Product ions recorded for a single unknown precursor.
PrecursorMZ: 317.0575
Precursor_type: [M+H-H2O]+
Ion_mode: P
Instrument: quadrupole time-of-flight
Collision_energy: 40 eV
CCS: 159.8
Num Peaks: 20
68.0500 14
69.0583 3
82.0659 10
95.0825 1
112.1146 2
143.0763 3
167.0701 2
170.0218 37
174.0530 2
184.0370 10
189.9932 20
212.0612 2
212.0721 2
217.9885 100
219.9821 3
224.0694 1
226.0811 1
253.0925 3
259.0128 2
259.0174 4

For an [M+H-H2O]+ ion, the uncharged species has mass 317.0575 + 17.0033 = 334.0608 Da.
Accurate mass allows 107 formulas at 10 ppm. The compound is C13H13F3N2O3S (+2.7 ppm, 7 rings plus double bonds).
Fragment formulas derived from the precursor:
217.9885 C8H3F3NOS+, loss of C5H9NO
189.9932 C7H3F3NS+, loss of C6H9NO2
170.0218 C8H3F3N+, loss of C5H9NO2S
82.0659 C5H8N+, loss of C8H4F3NO2S
68.0500 C4H6N+, loss of C9H6F3NO2S
Candidate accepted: c1c(C(F)(F)F)ccc(S(=O)(=O)N(C)C2(CO)CC2)c1C#N, C13H13F3N2O3S.
